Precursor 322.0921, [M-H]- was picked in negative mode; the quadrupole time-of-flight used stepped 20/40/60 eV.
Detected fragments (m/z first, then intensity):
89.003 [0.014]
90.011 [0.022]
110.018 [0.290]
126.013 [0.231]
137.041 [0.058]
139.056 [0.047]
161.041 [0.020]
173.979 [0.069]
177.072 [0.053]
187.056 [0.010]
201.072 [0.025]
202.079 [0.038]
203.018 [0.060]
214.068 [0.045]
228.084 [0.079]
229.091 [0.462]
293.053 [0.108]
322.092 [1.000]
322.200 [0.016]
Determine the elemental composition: C16H18FNO3S. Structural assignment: O(CC)c1cc(S(=O)(=O)Nc2ccc(C)cc2C)ccc1F.
